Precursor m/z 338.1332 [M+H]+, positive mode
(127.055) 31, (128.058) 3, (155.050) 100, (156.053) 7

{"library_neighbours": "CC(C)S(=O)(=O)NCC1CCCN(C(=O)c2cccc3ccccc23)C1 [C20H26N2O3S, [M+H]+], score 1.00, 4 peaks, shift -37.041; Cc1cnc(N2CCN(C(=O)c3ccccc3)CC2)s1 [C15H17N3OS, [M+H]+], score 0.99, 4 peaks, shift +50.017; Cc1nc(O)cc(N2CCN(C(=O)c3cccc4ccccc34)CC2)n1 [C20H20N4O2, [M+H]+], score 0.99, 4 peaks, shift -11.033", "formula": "C19H19N3OS", "fragments": "155.050 C11H7O+; 127.055 C10H7+", "smiles": "O=C(Nc1nc(C2CCNCC2)cs1)c1cccc2ccccc12", "name": "N-[4-(piperidin-4-yl)-1,3-thiazol-2-yl]naphthalene-1-carboxamide", "instrument": "Bruker timsTOF Pro 2", "collision_energy": "40 eV", "ccs": "184.5"}
